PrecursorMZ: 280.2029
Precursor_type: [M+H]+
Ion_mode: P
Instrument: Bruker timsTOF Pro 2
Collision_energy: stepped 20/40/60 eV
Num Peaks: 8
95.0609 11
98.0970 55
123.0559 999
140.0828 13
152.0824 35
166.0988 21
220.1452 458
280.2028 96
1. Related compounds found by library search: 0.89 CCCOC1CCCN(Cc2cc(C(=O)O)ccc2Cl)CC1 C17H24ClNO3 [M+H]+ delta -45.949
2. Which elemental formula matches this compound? C15H25N3O2
3. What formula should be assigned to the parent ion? C15H26N3O2+
4. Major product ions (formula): 220.1452 C12H18N3O+; 152.0824 C7H10N3O+; 123.0559 C6H7N2O+; 98.0970 C6H12N+
5. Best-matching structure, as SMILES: CCCOC1CCCN(C(=O)c2n[nH]c(C)c2C)CC1
